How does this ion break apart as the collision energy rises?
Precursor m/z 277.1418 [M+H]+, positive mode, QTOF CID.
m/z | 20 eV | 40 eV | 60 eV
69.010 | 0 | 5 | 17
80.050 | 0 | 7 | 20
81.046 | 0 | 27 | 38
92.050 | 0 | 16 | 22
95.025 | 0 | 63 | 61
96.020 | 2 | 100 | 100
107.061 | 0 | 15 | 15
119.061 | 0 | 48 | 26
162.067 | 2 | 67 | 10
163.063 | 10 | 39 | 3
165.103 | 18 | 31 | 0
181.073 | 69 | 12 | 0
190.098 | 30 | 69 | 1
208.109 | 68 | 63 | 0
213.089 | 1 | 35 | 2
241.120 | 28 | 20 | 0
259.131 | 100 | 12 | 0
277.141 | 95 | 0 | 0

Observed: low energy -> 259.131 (C12H15N6O+) base peak; high energy -> 96.020 (C3H2N3O+) base peak.
{"fragments": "259.131 C12H15N6O+; 241.120 C12H13N6+; 213.089 C10H9N6+; 208.109 C10H14N3O2+; 190.098 C10H12N3O+; 181.073 C7H9N4O2+; 165.103 C9H13N2O+; 163.063 C7H7N4O+", "formula": "C12H16N6O2", "smiles": "CCn1nccc1C1OCCC1NC(=O)c1nc[nH]n1"}
